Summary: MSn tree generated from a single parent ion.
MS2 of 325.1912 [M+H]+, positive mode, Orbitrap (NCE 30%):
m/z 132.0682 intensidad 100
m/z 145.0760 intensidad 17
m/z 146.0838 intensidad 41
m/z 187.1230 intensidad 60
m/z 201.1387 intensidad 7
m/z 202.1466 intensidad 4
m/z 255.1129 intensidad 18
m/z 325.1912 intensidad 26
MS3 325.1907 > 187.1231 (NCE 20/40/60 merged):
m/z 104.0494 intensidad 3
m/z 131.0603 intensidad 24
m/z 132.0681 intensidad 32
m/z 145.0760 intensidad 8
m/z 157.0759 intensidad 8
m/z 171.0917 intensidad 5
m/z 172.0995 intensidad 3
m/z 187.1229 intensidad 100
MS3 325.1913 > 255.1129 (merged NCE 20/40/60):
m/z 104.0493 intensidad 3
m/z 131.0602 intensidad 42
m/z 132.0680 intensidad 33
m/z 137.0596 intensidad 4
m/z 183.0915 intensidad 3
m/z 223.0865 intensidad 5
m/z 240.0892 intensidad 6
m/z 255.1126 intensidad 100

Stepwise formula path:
C20H25N2O2+ -(C8H10O2)-> C12H15N2+
C20H25N2O2+ -(C5H10)-> C15H15N2O2+
Question: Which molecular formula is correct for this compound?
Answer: C20H24N2O2
Question: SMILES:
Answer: CCC(C)Cn1c(COc2ccc(OC)cc2)nc2ccccc21
